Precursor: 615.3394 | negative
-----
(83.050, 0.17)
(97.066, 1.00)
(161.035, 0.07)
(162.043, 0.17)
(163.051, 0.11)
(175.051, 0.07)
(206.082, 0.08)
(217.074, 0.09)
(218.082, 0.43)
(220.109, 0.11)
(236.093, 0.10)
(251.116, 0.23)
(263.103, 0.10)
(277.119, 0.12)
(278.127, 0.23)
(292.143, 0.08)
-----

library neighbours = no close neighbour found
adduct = [M-H]-
candidate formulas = C32H48N4O8 (-0.9 ppm), C27H48F4N4O7 (+1.2 ppm), C31H54FN2O5PS (-1.4 ppm), C29H54ClN6O2PS (+1.9 ppm); 181 CHNOPSFCl formulas within 5 ppm
formula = C32H48N4O8
instrument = Orbitrap ID-X
collision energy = NCE 60
